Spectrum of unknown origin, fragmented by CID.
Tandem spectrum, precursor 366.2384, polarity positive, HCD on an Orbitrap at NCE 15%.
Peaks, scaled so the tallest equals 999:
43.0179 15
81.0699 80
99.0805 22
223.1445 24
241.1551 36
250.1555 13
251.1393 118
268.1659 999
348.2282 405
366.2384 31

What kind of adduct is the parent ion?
[M+H]+
Enter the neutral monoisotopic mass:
365.2315
Q: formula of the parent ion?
C19H32N3O4+
Fragment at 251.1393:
C13H19N2O3+
Neutral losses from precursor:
H2O (water) to 348.2282
Elemental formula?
C19H31N3O4
Unsaturation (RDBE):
6
Key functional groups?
amide; imide; alcohol; urea
Propose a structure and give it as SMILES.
CC1CC(C)(C)CC2(C1)NC(=O)N(CC(=O)NC(C)(CO)C1CC1)C2=O
